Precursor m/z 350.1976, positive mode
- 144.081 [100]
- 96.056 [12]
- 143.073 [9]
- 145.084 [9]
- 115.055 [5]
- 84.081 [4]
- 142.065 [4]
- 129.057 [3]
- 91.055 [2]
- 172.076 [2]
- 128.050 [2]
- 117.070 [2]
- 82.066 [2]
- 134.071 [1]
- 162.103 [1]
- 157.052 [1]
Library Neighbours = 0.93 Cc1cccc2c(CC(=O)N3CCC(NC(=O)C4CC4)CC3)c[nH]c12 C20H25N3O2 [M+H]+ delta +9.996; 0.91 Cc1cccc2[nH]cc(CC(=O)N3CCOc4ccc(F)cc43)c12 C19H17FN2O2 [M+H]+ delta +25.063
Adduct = [M+H]+
Formula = C20H23N5O
Fragments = 144.081 C10H10N+, 143.073 C10H9N+, 142.065 C10H8N+, 129.057 C9H7N+, 115.055 C9H7+, 96.056 C4H6N3+, 84.081 C5H10N+
Diagnostic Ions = 84.081 = tetrahydropyridinium (piperidine type)
Name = 2-(4-methyl-1H-indol-3-yl)-1-{4-[(pyridazin-3-yl)amino]piperidin-1-yl}ethan-1-one
Smiles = Cc1cccc2[nH]cc(CC(=O)N3CCC(Nc4cccnn4)CC3)c12
Instrument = Bruker timsTOF Pro 2
Collision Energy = 60 eV
Ccs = 175.6
